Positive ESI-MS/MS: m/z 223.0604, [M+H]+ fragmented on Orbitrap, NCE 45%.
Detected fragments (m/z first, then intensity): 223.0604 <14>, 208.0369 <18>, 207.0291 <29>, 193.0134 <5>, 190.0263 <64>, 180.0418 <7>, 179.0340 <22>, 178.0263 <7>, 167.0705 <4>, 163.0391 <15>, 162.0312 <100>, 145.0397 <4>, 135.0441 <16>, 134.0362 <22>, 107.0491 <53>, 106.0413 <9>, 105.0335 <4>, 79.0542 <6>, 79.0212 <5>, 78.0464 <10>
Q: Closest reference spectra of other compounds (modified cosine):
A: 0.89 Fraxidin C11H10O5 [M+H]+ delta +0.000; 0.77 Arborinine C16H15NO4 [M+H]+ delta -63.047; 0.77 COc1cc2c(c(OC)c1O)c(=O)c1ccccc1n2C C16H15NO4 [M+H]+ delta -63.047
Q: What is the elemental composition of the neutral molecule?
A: C11H10O5
Q: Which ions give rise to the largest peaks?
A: 207.0291 C10H7O5+, 190.0263 C10H6O4+, 162.0312 C9H6O3+
Q: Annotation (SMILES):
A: COc1cc2ccc(=O)oc2c(OC)c1O
Q: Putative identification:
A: Isofraxidin
